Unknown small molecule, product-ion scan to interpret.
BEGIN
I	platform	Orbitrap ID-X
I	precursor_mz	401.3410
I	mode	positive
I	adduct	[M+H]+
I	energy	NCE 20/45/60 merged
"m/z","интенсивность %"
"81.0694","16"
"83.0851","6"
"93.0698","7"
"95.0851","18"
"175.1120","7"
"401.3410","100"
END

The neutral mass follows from [M+H]+ as 401.3410 - 1.0073 = 400.3337 Da.
Filtering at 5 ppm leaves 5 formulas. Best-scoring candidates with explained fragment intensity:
C27H44O2 -1.0 ppm, 100%
C22H45ClN4 +1.1 ppm, 87%
C20H44N6S -2.7 ppm, 87%
C20H41FN6O +2.8 ppm, 87%
Record: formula C27H44O2; mass accuracy -1.0 ppm; RDBE 6; chosen by fragment support.
Breaking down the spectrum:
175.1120 C12H15O+, loss of C15H30O
95.0851 C7H11+, loss of C20H34O2
93.0698 C7H9+, loss of C20H36O2
83.0851 C6H11+, loss of C21H34O2
81.0694 C6H9+, loss of C21H36O2
Pieces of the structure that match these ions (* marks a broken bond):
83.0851 *CCCC(C)C
The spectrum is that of 7-Ketocholesterol, C27H44O2, SMILES CC(C)CCCC(C)C1CCC2C3C(=O)C=C4CC(O)CCC4(C)C3CCC12C.
How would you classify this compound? Lipids and lipid-like molecules > Steroids and steroid derivatives
